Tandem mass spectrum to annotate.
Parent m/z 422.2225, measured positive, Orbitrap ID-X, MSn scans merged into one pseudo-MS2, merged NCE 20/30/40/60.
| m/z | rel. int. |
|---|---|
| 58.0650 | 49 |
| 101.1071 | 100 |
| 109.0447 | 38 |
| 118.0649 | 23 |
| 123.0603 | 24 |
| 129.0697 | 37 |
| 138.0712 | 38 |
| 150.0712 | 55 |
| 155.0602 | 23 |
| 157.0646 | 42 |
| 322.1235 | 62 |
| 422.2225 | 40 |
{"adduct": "[M+H]+", "neutral_mass": "421.2166", "precursor_ion": "C25H29FN3O2+", "formula": "C25H28FN3O2", "rdbe": "13", "smiles": "CN1CCN(C(CNC(=O)COc2ccc3ccccc3c2)c2ccc(F)cc2)CC1"}
